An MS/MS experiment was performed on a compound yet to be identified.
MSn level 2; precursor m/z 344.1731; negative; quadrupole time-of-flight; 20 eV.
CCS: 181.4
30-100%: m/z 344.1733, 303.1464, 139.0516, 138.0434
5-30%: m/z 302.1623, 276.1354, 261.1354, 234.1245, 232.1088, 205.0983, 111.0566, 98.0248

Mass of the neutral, [M-H]- basis: 344.1731 + 1.0073 = 345.1804 Da
My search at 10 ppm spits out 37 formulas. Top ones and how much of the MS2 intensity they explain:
C17H23N5O3 +0.8 ppm, 100%
C12H24ClN9O +3.3 ppm, 100%
C11H24N9O2P +3.8 ppm, 100%
Parsimony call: C17H23N5O3 (+0.8 ppm, RDBE 9) beats C12H24ClN9O, which covers the fragments equally but needs more heteroatom kinds.
Interpreting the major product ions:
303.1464 C15H19N4O3-, loss of acetonitrile (C2H3N)
302.1623 C15H20N5O2-, loss of C2H2O
261.1354 C13H17N4O2-, loss of C4H5NO
234.1245 C12H16N3O2-, loss of C5H6N2O
232.1088 C12H14N3O2-, loss of C5H8N2O
205.0983 C11H13N2O2-, loss of C6H9N3O
139.0516 C6H7N2O2-, loss of C11H15N3O
111.0566 C5H7N2O-, loss of C12H15N3O2
We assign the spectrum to (2S,3S)-N-(3,5-dimethyl-1,2-oxazol-4-yl)-1-ethyl-2-(1-methyl-1H-pyrazol-5-yl)-6-oxopiperidine-3-carboxamide, formula C17H23N5O3, SMILES c1cc(C2C(C(=O)Nc3c(C)noc3C)CCC(=O)N2CC)n(C)n1.
